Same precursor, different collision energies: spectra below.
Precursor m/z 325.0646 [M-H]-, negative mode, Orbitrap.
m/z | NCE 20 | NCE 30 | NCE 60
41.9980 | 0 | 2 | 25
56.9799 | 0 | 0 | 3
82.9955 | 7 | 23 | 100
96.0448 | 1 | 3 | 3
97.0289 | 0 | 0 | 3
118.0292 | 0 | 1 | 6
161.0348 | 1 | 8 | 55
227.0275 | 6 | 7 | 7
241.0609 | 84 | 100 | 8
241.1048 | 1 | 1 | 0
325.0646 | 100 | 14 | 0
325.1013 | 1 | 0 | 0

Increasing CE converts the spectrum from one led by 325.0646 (C17H13N2O3S-) to one led by 82.9955 (C4H3S-).
1. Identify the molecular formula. C17H14N2O3S
2. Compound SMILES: O=C(Nc1ccccc1C(=O)NCc1ccco1)c1cccs1
3. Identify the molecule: N-(2-{[(2-furylmethyl)amino]carbonyl}phenyl)-2-thiophenecarboxamide
